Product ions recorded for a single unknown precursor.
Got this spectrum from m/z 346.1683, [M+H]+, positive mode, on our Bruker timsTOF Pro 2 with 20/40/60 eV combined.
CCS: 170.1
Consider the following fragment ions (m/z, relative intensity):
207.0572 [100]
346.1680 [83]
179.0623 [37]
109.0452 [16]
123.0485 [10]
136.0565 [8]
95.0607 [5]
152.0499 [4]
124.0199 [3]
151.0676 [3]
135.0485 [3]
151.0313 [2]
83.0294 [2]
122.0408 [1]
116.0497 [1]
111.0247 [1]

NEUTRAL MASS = 345.1601
PRECURSOR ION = C17H21FN5O2+
FRAGMENTS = 207.0572 C10H8FN2O2+; 179.0623 C9H8FN2O+; 136.0565 C8H7FN+; 123.0485 C7H6FN+; 109.0452 C7H6F+
DIAGNOSTIC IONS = 109.0452 = fluorobenzyl
FORMULA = C17H20FN5O2
RDBE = 10
GROUPS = amide, urea, benzene ring, pyrazole, aryl fluoride
SMILES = Cn1cc(CCCNC(=O)c2cc(N3CCNC3=O)ccc2F)cn1
